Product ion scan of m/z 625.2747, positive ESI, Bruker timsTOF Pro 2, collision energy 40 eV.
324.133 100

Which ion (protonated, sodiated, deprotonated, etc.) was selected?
[2M+Na]+
Top-ranked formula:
C16H19N3O3
What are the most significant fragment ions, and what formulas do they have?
324.133 C16H19N3NaO3+
